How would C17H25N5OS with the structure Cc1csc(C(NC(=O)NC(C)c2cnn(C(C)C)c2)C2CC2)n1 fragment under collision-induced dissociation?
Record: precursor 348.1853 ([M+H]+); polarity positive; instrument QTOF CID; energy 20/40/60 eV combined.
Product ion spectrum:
strong (>30%): 95.061 [C5H7N2+] 137.108 [C8H13N2+] 152.054 [C8H10NS+]
medium (5-30%): 137.030 [C7H7NS+] 150.038 [C8H8NS+] 169.080 [C8H13N2S+] 212.085 [C9H14N3OS+]
weak (<5%): 68.050 [C4H6N+] 112.022 [C5H6NS+] 195.059 [C9H11N2OS+]
Collision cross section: 183.7
